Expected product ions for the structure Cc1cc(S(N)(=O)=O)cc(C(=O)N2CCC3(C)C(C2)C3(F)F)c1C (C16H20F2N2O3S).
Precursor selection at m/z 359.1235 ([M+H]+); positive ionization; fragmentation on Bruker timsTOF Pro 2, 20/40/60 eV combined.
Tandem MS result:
m/z 359.124 height 100 annotation C16H21F2N2O3S+ / m/z 212.038 height 87 annotation C9H10NO3S+ / m/z 120.081 height 25 annotation C8H10N+ / m/z 160.076 height 20 annotation C10H10NO+ / m/z 278.135 height 20 annotation C16H18F2NO+ / m/z 162.092 height 19 annotation C10H12NO+ / m/z 103.054 height 18 annotation C8H7+ / m/z 184.043 height 16 annotation C8H10NO2S+ / m/z 161.083 height 16 annotation C10H11NO+ / m/z 91.055 height 13 annotation C7H7+ / m/z 121.065 height 11 / m/z 294.131 height 11 / m/z 108.081 height 11 / m/z 77.039 height 11 annotation C6H5+ / m/z 133.065 height 9 annotation C9H9O+ / m/z 342.097 height 6 annotation C16H18F2NO3S+
